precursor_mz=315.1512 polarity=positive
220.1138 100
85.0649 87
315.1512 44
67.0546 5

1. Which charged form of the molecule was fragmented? [M+H]+
2. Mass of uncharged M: 314.1431
3. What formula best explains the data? C18H19FN2O2
4. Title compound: 4-fluoro-3-methyl-N-[(oxolan-2-yl)methyl]-N-(pyridin-4-yl)benzamide
5. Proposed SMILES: Cc1cc(C(=O)N(CC2CCCO2)c2ccncc2)ccc1F
6. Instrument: Bruker timsTOF Pro 2
7. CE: 20 eV
8. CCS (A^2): 176.5
